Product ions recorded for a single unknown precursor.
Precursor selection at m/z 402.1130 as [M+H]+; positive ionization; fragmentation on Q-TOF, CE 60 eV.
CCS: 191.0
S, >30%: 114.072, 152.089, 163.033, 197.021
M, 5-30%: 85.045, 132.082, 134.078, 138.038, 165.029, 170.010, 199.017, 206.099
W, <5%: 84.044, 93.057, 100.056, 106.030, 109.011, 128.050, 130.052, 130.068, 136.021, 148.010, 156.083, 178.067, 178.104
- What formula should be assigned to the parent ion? C17H22F2N3O2S2+
- Proposed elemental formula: C17H21F2N3O2S2
- Functional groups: amide; alcohol; thioether; piperidine; thiophene; pyrimidine
- Structure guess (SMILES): Cc1sc2ncnc(SCCC(=O)N3CCC(F)(F)C(CO)C3)c2c1C
